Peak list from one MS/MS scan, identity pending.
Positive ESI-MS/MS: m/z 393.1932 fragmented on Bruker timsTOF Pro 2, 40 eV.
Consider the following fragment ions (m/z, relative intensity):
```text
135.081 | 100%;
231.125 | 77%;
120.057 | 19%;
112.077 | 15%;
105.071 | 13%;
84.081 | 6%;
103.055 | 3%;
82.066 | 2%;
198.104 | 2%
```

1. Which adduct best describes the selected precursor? [M+H]+
2. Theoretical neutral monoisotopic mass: 392.1848
3. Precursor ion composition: C22H25N4O3+
4. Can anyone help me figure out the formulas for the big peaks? 231.125 C12H15N4O+; 135.081 C9H11O+; 120.057 C6H6N3+; 112.077 C6H10NO+; 105.071 C8H9+
5. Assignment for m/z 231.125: C12H15N4O+
6. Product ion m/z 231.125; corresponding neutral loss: C10H10O2
7. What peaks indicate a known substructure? 84.081 = tetrahydropyridinium (piperidine type)
8. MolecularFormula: C22H24N4O3
9. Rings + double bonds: 13
10. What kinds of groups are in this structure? amide; methoxy; benzene ring; pyridine; piperidine
11. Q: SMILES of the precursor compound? COc1cccc(C(C)C(=O)N2CCC(c3nc(-c4ccccn4)no3)CC2)c1
